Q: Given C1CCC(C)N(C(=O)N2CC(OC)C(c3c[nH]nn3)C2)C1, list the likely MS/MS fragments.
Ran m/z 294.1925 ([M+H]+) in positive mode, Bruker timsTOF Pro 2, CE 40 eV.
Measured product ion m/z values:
m/z (Th):
126.0918 98.0968 83.0859 96.0560 92.0499 100.0398 94.0651 100.1123
INTENSITY:
100 34 24 11 10 7 5 5
ann:
[C7H12NO+] [C6H12N+] [C6H11+] [C4H6N3+] [C6H6N+] [C4H6NO2+] [C6H8N+] [C6H14N+]
Ion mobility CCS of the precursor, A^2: 167.7
